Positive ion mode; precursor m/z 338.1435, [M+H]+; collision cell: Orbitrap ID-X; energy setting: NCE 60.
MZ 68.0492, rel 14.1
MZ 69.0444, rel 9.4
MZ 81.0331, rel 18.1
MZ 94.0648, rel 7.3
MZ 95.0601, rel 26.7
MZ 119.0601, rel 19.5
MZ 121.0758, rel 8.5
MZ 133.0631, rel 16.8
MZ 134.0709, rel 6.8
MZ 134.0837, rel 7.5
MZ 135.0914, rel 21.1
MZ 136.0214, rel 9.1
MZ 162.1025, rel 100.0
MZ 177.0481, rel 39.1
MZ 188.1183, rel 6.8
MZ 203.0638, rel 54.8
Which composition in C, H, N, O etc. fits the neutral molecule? C18H19N5S
Canonical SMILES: n1sc2ccccc2c1N1CCN(c2ccnc(C3CC3)n2)CC1
